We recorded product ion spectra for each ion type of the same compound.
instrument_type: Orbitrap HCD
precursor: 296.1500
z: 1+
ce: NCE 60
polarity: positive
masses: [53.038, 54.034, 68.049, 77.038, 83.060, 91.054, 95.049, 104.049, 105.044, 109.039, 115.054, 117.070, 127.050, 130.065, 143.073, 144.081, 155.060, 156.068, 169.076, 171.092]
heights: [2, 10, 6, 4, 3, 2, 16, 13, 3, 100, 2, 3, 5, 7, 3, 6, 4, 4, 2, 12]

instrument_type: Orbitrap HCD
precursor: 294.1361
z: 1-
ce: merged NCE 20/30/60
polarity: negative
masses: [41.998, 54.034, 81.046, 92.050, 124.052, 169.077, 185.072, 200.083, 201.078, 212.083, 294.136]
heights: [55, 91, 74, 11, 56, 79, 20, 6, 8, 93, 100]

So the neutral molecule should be 295.1427 from 296.1500 as [M+H]+; 295.1434 from 294.1361 as [M-H]-.
1. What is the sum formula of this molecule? C16H17N5O
2. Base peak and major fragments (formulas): from the [M+H]+ precursor, 171.092 C11H11N2+, 156.068 C10H8N2+, 155.060 C10H7N2+, 109.039 C5H5N2O+, 54.034 C3H4N+
3. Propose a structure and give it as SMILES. c1(-n2cc(CCNC(=O)c3ccnn3C)cn2)ccccc1
